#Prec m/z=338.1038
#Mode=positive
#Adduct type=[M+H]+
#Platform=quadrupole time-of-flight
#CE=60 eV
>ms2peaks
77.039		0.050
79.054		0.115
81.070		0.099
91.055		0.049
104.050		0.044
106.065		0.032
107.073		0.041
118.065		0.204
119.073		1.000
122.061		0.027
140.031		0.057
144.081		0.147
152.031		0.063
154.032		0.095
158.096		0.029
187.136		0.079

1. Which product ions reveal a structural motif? 77.039 = phenyl
2. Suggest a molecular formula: C14H18F3NO3S
3. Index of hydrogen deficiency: 5
4. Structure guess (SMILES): FC(F)(F)S(=O)(=O)c1ccc(N(C)CC2CCCC2O)cc1
